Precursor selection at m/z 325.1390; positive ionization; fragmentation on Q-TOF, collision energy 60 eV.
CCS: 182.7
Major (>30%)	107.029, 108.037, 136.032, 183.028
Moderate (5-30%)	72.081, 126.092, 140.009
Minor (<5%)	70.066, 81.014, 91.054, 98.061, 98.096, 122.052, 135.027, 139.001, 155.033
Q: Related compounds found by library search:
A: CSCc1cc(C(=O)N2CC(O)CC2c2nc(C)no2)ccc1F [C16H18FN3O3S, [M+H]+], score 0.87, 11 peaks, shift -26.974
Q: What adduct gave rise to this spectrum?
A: [M+H]+
Q: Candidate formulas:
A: C15H20N2O6 (-1.3 ppm), C16H21FN2O2S (+2.9 ppm), C11H21F5N2OS (+6.9 ppm); 51 CHNOPSFCl formulas within 10 ppm
Q: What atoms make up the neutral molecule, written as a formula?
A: C16H21FN2O2S
Q: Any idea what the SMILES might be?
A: CSCc1cc(C(=O)NCCC(=O)N2CCCC2)ccc1F
